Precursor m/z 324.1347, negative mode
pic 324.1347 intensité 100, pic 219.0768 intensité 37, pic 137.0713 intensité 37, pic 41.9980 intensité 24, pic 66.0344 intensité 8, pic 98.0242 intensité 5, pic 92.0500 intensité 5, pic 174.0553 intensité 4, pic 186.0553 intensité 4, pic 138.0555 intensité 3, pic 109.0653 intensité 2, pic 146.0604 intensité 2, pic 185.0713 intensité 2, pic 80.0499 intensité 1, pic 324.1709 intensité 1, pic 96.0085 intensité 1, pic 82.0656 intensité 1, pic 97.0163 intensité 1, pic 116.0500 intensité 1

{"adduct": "[M-H]-", "neutral_mass": "325.1426", "formula": "C18H19N3O3", "diagnostic_ions": "41.9980 = cyanate", "rdbe": "11", "smiles": "O=C(Nc1onc2c1CCCC2)C1CC(=O)N(c2ccccc2)C1", "instrument": "Orbitrap ID-X", "collision_energy": "stepped or merged NCE 20/30/45/60"}
